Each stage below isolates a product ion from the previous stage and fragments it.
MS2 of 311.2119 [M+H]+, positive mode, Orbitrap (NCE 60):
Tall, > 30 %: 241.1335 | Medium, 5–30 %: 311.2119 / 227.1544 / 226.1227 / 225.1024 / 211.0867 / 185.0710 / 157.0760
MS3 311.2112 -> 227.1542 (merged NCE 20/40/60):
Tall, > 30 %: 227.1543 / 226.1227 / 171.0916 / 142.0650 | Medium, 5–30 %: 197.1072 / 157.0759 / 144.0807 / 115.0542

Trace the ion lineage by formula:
C20H27N2O+ -(C5H8O)-> C15H19N2+
1. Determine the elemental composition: C20H26N2O
2. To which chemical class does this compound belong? Quinolines and derivatives / Benzoquinolines
3. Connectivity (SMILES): CCCCCNc1c2c(nc3ccccc13)CC(C)(C)CC2=O
